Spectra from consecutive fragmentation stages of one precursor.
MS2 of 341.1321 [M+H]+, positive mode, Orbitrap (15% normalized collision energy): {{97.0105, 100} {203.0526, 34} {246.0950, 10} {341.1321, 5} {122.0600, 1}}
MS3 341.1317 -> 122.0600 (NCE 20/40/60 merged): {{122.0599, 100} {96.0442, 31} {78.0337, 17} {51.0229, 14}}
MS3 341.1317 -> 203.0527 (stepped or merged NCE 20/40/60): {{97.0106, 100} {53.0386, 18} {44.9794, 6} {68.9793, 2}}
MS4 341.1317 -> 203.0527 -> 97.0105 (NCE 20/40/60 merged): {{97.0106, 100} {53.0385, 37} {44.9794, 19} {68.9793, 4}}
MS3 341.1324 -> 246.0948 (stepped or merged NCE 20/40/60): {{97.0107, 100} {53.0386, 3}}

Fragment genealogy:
C19H21N2O2S+ -(C12H13NOS)-> C7H8NO+
C19H21N2O2S+ -(C7H10N2O)-> C12H11OS+ -(C7H6O)-> C5H5S+
C19H21N2O2S+ -(C5H5NO)-> C14H16NOS+
1. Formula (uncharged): C19H20N2O2S
2. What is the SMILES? c1ccc(OCCNCc2ccc(OCc3cccs3)cc2)nc1
